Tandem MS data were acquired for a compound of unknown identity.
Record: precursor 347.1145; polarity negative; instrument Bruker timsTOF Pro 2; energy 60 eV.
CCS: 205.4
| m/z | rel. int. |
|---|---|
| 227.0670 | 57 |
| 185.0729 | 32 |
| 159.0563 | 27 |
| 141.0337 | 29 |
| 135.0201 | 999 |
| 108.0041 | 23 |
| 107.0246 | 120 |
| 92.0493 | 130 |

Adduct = [M-H]-
Formula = C19H16N4O3
Smiles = Cc1ccc(C(=O)Nc2ccc(Oc3cccc(C(N)=O)c3)nc2)cn1
